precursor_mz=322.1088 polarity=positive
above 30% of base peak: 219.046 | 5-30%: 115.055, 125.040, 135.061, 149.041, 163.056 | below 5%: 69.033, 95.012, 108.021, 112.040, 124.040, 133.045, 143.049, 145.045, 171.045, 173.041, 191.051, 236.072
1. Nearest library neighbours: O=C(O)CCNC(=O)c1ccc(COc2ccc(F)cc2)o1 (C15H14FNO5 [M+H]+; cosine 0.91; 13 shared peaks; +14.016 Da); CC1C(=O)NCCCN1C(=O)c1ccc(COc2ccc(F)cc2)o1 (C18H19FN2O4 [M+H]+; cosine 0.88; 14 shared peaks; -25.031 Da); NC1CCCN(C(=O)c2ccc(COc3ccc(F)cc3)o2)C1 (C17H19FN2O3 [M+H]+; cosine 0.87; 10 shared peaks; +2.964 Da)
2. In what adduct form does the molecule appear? [M+H]+
3. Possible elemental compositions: C16H16FNO5 (+0.8 ppm), C8H20FN3O7S (+2.9 ppm), C19H15NO4 (+4.4 ppm), C17H17F2NOS (+5.1 ppm), C14H16ClN5O2 (+7.1 ppm); 59 CHNOPSFCl formulas within 10 ppm
4. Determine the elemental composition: C16H16FNO5
5. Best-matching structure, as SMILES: CC(CC(=O)O)NC(=O)c1ccc(COc2ccc(F)cc2)o1
6. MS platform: Bruker timsTOF Pro 2
7. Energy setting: 40 eV
8. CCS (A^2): 174.5
